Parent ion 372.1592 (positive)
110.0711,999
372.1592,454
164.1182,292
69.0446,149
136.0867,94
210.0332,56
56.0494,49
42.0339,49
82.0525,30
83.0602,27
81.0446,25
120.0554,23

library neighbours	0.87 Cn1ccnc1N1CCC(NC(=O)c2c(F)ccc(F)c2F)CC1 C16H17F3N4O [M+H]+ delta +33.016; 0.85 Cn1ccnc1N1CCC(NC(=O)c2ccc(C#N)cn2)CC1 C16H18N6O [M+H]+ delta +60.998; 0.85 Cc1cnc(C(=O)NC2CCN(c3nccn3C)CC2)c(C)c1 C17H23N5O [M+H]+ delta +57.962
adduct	[M+H]+
formula	C17H21N7OS
fragments	164.1182 C9H14N3+, 110.0711 C5H8N3+, 69.0446 C3H5N2+
smiles	Cn1cc(-c2nc(C(=O)NC3CCN(c4nccn4C)CC3)cs2)cn1
instrument	Orbitrap ID-X, MSn scans merged into one pseudo-MS2
collision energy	stepped or merged NCE 20/40/45/60
